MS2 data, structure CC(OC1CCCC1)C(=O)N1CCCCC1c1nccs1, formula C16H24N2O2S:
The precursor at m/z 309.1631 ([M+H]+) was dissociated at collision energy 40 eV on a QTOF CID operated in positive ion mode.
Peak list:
1) m_z=69.071 | abundance=6
2) m_z=70.066 | abundance=13
3) m_z=84.081 | abundance=100
4) m_z=86.007 | abundance=40
5) m_z=95.086 | abundance=18
6) m_z=98.007 | abundance=4
7) m_z=100.022 | abundance=6
8) m_z=110.097 | abundance=22
9) m_z=124.022 | abundance=4
10) m_z=152.053 | abundance=54
11) m_z=169.080 | abundance=8
12) m_z=195.095 | abundance=7
